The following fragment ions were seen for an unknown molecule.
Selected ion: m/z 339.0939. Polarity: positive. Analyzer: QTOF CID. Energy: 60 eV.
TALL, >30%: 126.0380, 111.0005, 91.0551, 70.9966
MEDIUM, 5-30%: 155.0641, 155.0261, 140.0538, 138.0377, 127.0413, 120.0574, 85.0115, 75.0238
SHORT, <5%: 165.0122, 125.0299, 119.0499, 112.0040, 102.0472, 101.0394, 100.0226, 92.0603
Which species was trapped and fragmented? [M+H]+. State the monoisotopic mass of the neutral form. 338.0856. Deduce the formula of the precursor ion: C16H20ClN2O2S+. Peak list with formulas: 155.0641 C7H11N2S+; 155.0261 C8H8ClO+; 140.0538 C7H10NS+; 138.0377 C7H8NS+; 126.0380 C6H8NS+; 102.0472 C8H6+; 91.0551 C7H7+; 75.0238 C6H3+. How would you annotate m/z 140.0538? C7H10NS+. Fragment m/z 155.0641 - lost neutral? C9H9ClO2. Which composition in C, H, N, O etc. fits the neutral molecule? C16H19ClN2O2S. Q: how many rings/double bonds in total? 8. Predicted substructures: amide; benzene ring; thiazole; aryl chloride. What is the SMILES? CCc1nc(CN(C)C(=O)C(C)Oc2cccc(Cl)c2)cs1.
